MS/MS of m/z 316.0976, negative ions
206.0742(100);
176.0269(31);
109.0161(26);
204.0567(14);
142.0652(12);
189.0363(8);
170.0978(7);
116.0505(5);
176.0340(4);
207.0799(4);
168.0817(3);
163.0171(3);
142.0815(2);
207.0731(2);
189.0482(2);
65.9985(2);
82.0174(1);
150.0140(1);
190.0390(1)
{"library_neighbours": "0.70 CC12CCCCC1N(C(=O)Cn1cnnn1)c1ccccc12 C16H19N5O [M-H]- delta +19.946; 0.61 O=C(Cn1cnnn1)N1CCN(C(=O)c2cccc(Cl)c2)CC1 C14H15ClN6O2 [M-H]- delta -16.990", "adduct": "[M-H]-", "neutral_mass": "317.1043", "formula": "C15H16ClN5O", "fragments": "206.0742 C12H13ClN-; 176.0269 C10H7ClN-; 170.0978 C12H12N-; 168.0817 C12H10N-; 142.0652 C10H8N-; 116.0505 C8H6N-; 109.0161 C3HN4O-", "smiles": "O=C(Cn1cnnn1)N1CC2(CCCC2)c2cccc(Cl)c21", "instrument": "Bruker timsTOF Pro 2", "collision_energy": "60 eV", "ccs": "175.3"}
